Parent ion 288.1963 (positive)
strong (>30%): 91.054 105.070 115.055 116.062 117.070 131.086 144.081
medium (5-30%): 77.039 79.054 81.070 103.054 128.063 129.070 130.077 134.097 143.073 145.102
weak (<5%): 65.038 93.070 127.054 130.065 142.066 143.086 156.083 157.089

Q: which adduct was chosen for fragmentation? [M+H]+
Enter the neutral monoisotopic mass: 287.1885
Which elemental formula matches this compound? C18H25NO2
Structural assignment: Cc1cccc(C2(C(=O)NC3CCC(O)CC3)CCC2)c1
Name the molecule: N-(4-hydroxycyclohexyl)-1-(3-methylphenyl)cyclobutane-1-carboxamide
Which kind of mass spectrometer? Bruker timsTOF Pro 2
Energy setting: 60 eV
Collision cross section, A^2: 173.0
